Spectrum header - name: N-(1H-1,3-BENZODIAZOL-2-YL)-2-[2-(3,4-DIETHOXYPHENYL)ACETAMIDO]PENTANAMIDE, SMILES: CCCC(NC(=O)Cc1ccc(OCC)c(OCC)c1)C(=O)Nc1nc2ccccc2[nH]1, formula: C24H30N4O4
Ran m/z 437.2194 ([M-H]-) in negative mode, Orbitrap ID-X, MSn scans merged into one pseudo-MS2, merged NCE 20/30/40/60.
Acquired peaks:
m/z: 121.0295, int: 0.03, id: C7H5O2- / m/z: 132.0566, int: 1.00, id: C7H6N3- / m/z: 218.0821, int: 0.04 / m/z: 231.1250, int: 0.24, id: C12H15N4O- / m/z: 246.0770, int: 0.05 / m/z: 437.2186, int: 0.02, id: C24H29N4O4-
